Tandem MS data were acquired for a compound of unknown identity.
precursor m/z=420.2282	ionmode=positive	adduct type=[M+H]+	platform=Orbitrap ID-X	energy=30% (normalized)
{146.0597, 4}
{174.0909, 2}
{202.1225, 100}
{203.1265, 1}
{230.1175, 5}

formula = C25H29N3O3
name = EiM08-27871
smiles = COc1ccc2[nH]cc(CCNC(=O)C(CC(C)C)N3Cc4ccccc4C3=O)c2c1
